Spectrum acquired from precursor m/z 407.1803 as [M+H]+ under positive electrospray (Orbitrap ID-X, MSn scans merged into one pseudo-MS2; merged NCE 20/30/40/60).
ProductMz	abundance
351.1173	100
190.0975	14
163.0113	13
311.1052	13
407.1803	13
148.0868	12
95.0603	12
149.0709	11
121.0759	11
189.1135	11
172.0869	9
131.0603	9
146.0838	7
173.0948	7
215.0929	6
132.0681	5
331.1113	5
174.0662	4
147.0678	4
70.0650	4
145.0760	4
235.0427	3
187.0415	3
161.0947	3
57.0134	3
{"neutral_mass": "406.1729", "formula": "C19H21F3N6O", "fragments": "351.1173 C15H14F3N6O+; 311.1052 C15H12FN6O+; 189.1135 C10H13N4+; 163.0113 C5H2F3N2O+; 149.0709 C8H9N2O+; 148.0868 C8H10N3+; 121.0759 C7H9N2+; 95.0603 C5H7N2+", "rdbe": "11", "smiles": "n1cc(NC(=O)c2cnn(C(C)(C)C)c2C(F)(F)F)ccc1-n1nc(C)cc1C"}
